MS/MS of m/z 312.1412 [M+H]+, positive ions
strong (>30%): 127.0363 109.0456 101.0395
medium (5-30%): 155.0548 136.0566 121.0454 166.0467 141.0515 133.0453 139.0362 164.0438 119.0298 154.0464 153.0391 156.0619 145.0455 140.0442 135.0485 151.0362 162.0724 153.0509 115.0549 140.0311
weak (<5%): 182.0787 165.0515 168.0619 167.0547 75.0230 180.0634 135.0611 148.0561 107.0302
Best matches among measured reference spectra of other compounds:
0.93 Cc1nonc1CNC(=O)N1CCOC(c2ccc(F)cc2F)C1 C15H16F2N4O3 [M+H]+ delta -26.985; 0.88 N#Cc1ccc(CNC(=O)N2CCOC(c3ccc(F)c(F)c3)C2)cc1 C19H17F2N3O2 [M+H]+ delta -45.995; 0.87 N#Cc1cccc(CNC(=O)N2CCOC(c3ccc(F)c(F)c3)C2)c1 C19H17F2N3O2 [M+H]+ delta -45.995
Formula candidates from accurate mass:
C16H19F2NO3 (+2.0 ppm), C11H23ClFN5S (-2.4 ppm), C16H22FNO2S (-5.2 ppm); 30 CHNOPSFCl formulas within 10 ppm
Which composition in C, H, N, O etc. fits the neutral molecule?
C16H19F2NO3
Top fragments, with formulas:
166.0467 C9H6F2N+, 155.0548 C8H7F2N+, 141.0515 C8H7F2+, 133.0453 C9H6F+, 127.0363 C7H5F2+
Anyone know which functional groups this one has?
amide; benzene ring; morpholine; aryl fluoride
Common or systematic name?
2-(cyclopropylmethoxy)-1-[2-(2,4-difluorophenyl)morpholin-4-yl]ethan-1-one
Inferred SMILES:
O=C(COCC1CC1)N1CCOC(c2ccc(F)cc2F)C1
Instrument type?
Bruker timsTOF Pro 2
Energy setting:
60 eV
Collision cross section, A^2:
170.9
